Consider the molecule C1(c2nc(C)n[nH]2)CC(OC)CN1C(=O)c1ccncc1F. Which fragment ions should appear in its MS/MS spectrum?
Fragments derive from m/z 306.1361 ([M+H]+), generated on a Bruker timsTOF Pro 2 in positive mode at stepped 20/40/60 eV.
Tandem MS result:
strong (>30%): 124.0202 [C6H3FNO+] 197.0730 [C9H10FN2O2+] 306.1365 [C14H17FN5O2+] 134.0722 96.0253 [C5H3FN+]
medium (5-30%): 274.1109 [C13H13FN5O+] 110.0722 76.0194 179.0624 [C9H8FN2O+] 286.1306 [C14H16N5O2+]
weak (<5%): 78.0349 141.0466 [C6H6FN2O+]
